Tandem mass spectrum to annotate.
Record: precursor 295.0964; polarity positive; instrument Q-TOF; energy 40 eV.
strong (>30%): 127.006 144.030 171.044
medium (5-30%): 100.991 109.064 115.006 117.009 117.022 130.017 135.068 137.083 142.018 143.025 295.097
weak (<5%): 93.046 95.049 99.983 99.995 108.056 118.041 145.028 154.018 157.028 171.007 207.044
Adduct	[M+H]+
Formula	C13H15ClN4O2
Name	5-chloro-6-[2-(5-methylfuran-2-yl)morpholin-4-yl]pyrimidin-4-amine
Smiles	Cc1ccc(C2CN(c3ncnc(N)c3Cl)CCO2)o1
